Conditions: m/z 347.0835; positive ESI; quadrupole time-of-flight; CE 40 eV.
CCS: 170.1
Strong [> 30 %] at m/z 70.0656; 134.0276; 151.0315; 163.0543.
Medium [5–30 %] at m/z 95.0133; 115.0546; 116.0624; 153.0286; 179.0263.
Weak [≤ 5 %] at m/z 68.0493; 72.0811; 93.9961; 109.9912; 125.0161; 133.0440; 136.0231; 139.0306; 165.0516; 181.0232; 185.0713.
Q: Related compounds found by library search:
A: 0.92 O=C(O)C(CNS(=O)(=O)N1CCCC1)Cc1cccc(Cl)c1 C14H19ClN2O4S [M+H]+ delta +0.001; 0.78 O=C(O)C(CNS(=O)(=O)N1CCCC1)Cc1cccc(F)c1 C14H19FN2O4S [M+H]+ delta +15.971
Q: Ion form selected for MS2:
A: [M+H]+
Q: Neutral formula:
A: C14H19ClN2O4S
Q: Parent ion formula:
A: C14H20ClN2O4S+
Q: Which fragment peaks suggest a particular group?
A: 70.0656 = pyrrolinium (proline/pyrrolidine immonium)
Q: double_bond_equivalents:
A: 6
Q: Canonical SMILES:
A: O=C(O)C(CNS(=O)(=O)N1CCCC1)Cc1ccc(Cl)cc1
